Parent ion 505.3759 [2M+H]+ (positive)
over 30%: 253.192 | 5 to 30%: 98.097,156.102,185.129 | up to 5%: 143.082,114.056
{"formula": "C14H24N2O2", "fragments": "253.192 C14H25N2O2+, 185.129 C9H17N2O2+, 156.102 C8H14NO2+, 143.082 C6H11N2O2+, 98.097 C6H12N+", "rdbe": "4", "smiles": "CC(C)N(C)C(=O)C1CC(=O)N(C2CCCC2)C1", "instrument": "Bruker timsTOF Pro 2", "collision_energy": "20/40/60 eV combined", "ccs": "232.0"}
